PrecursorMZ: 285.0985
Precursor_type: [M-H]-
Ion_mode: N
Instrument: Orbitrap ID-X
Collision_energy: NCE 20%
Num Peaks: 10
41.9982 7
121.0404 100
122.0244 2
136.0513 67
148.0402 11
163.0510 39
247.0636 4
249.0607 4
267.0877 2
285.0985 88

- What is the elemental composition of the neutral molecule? C14H14N4O3
- Give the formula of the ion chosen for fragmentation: C14H13N4O3-
- Give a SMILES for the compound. c1(O)c(C)ncc(CO)c1C=NNC(=O)c1ccncc1
- Proposed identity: Pyridoxal isonicotinoyl hydrazone
